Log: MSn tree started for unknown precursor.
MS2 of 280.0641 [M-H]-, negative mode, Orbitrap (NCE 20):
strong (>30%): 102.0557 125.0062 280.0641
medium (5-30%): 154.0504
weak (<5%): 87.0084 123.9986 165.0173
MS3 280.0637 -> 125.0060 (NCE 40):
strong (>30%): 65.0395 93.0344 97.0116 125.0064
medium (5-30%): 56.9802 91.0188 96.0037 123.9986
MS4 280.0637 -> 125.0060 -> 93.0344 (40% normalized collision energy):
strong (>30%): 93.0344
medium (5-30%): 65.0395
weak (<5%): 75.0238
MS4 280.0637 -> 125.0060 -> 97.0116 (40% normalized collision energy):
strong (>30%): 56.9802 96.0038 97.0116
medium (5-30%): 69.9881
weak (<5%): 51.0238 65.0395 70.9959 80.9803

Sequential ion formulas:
C13H14NO4S- -(C7H9NO3)-> C6H5OS- -(S)-> C6H5O-
C13H14NO4S- -(C7H9NO3)-> C6H5OS- -(CO)-> C5H5S-
{"formula": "C13H15NO4S", "smiles": "CC(C)(NC(=O)C1CSc2ccccc2O1)C(=O)O"}
